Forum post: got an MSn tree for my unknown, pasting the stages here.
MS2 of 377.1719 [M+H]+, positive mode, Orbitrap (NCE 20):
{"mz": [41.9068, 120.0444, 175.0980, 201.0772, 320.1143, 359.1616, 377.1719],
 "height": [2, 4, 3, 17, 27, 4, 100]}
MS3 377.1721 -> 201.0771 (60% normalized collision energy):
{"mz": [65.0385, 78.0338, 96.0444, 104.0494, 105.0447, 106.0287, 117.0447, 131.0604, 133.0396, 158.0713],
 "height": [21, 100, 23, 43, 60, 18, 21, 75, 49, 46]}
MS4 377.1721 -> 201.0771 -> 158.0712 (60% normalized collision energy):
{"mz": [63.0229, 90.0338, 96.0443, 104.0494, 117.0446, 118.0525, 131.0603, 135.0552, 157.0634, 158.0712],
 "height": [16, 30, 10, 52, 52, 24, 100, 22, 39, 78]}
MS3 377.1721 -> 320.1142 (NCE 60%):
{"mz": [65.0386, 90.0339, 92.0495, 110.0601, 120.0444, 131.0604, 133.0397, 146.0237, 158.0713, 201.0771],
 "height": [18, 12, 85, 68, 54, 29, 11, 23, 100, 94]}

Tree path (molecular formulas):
C20H21N6O2+ -(C10H12N2O)-> C10H9N4O+ -(CHNO)-> C9H8N3+
C20H21N6O2+ -(C3H7N)-> C17H14N5O2+
Question: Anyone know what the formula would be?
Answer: C20H20N6O2
Question: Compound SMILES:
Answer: O=C(NCc1cccnc1-n1ccnc1)Nc1cccc(C(=O)NC2CC2)c1
